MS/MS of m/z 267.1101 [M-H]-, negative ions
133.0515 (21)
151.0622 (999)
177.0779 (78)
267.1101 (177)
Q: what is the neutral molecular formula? C11H16N4O4
Parent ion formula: C11H15N4O4-
Exercise: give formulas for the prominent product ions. 177.0779 C8H9N4O-, 151.0622 C6H7N4O-
Compound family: Organoheterocyclic compounds / Imidazodiazepines
Structural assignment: c12c(ncn1C1CC(O)C(CO)O1)C(O)CN=CN2
Identify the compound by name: pentostatin
In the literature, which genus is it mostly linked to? Streptomyces
Which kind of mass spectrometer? Orbitrap ID-X
Energy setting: 20% (normalized)
